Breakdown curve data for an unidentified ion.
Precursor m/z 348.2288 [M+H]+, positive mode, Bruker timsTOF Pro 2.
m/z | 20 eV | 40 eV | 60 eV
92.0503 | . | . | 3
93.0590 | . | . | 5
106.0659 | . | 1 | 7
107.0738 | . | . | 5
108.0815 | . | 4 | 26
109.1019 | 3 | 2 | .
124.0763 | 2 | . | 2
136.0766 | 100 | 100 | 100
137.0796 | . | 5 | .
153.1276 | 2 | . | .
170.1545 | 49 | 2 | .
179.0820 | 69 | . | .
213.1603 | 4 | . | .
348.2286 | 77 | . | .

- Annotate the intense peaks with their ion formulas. 179.0820 C9H11N2O2+; 170.1545 C10H20NO+; 136.0766 C8H10NO+; 108.0815 C7H10N+
- Which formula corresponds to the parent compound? C19H29N3O3
- Propose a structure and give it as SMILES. Cc1ccc(CNC(=O)N2CC3(CCOCC3)C2C(C)C)c(=O)n1C
